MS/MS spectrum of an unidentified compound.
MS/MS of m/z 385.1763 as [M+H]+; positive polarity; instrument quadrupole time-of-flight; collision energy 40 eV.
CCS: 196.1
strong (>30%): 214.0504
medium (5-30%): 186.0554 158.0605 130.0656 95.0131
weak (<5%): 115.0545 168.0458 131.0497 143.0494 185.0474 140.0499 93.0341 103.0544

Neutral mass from [M+H]+: 385.1763 - 1.0073 = 384.1690 Da.
Q: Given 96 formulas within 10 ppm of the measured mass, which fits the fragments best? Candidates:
C21H24N2O5 +1.3 ppm, 100%
C19H26F2N2O2S +1.9 ppm, 100%
C9H24F4N8O2S +2.9 ppm, 80%
Candidate C21H24N2O5 preferred (+1.3 ppm, RDBE 11); candidates such as C19H26F2N2O2S achieve the same coverage only with more heteroatom kinds.
Explained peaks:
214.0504 C12H8NO3+, loss of C9H17NO2
186.0554 C11H8NO2+, loss of C10H17NO3
158.0605 C10H8NO+, loss of C11H17NO4
130.0656 C9H8N+, loss of C12H17NO5
95.0131 C5H3O2+, loss of C16H22N2O3
Correct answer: COC(=O)C1CCN(C(=O)c2cccc(NC(=O)c3ccco3)c2)C1C(C)C with formula C21H24N2O5
